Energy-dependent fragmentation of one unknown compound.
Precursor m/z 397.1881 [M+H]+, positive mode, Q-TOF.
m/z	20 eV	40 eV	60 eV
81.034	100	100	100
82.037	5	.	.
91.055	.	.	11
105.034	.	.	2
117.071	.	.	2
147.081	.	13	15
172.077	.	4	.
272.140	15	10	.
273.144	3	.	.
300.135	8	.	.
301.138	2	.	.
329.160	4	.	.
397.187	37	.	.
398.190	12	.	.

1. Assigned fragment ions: 272.140 C15H18N3O2+, 147.081 C10H11O+, 91.055 C7H7+, 81.034 C5H5O+
2. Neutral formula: C21H24N4O4
3. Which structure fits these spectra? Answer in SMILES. CCn1c(C2OCCC2c2ccccc2)nn(CC(=O)NCc2ccco2)c1=O
